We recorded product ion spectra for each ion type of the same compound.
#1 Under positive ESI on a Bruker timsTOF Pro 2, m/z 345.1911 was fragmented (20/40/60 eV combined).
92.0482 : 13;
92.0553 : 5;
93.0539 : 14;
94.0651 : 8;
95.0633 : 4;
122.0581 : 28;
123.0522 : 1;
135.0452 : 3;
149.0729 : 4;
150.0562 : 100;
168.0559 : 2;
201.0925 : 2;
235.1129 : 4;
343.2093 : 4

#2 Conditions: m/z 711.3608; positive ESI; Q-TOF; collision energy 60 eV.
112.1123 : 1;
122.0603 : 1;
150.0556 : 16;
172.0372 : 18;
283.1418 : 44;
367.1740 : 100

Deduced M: 344.1838 from 345.1911 as [M+H]+; 344.1858 from 711.3608 as [2M+Na]+.
1. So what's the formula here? C18H24N4O3
2. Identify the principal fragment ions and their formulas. from the [2M+Na]+ precursor, 367.1740 C18H24N4NaO3+; 283.1418 C15H20N2NaO2+; 172.0372 C8H7NNaO2+; 150.0556 C8H8NO2+
3. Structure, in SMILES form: Cc1nc(C2(NC(=O)Cn3cccc(C)c3=O)CCCCCC2)no1
